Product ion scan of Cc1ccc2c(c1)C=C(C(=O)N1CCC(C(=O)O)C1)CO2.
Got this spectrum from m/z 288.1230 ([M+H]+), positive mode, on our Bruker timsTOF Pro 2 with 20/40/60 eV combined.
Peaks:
91.0554, 78 <C7H7+>; 115.0550, 120 <C9H7+>; 117.0701, 40 <C9H9+>; 127.0550, 55 <C10H7+>; 128.0635, 158 <C10H8+>; 129.0706, 134 <C10H9+>; 145.0656, 392 <C10H9O+>; 173.0606, 1000 <C11H9O2+>; 288.1240, 108 <C16H18NO4+>
